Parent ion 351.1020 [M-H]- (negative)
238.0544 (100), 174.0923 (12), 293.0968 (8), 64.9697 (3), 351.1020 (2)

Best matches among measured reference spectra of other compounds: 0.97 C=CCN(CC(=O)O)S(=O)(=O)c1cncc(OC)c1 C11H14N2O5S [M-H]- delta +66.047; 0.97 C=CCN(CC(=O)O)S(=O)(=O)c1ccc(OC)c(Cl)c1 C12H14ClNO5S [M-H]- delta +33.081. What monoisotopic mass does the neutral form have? 352.1093. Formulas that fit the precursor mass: C16H20N2O5S (0.0 ppm), C16H17F5O3 (-1.4 ppm), C9H17F5N6OS (-3.4 ppm); 55 CHNOPSFCl formulas within 5 ppm. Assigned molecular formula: C16H20N2O5S. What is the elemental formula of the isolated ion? C16H19N2O5S-. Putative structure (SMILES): C=CCN(CC(=O)O)S(=O)(=O)c1ccc2c(c1)CCCN2C(C)=O. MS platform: Orbitrap ID-X. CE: NCE 30%.
